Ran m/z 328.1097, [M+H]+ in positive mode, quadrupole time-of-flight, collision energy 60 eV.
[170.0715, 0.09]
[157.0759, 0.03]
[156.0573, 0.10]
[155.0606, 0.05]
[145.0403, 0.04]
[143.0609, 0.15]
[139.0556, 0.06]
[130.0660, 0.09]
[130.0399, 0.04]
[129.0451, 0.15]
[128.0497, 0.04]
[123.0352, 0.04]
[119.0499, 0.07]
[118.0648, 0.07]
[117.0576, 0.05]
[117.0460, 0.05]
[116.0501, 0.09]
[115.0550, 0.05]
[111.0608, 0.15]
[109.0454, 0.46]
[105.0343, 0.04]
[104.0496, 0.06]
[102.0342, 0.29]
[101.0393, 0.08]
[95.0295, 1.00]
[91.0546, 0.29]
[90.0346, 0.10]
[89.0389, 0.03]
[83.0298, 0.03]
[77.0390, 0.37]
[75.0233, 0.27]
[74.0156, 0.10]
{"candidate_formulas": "C17H14FN3O3 (+1.5 ppm), C16H19ClFNO3 (-4.1 ppm), C10H17N9S2 (-7.4 ppm); 58 CHNOPSFCl formulas within 10 ppm", "formula": "C17H14FN3O3", "fragments": "170.0715 C10H8N3+, 129.0451 C8H5N2+, 111.0608 C7H8F+, 109.0454 C7H6F+, 95.0295 C6H4F+, 91.0546 C7H7+, 77.0390 C6H5+, 75.0233 C6H3+", "rdbe": "12", "groups": "amide, benzene ring, aryl fluoride", "smiles": "CC(Oc1ccc(F)cc1)C(=O)Nc1nonc1-c1ccccc1"}
